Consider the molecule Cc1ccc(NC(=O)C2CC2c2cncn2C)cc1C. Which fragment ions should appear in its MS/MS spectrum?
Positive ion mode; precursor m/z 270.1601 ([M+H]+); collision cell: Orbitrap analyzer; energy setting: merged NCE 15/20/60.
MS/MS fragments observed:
53.038 (3) [C4H5+]
80.049 (15) [C5H6N+]
81.044 (7) [C4H5N2+]
81.057 (3)
94.065 (10) [C6H8N+]
107.060 (19) [C6H7N2+]
120.080 (2) [C8H10N+]
121.076 (20) [C7H9N2+]
122.084 (5) [C7H10N2+]
149.071 (6) [C8H9N2O+]
270.160 (100) [C16H20N3O+]
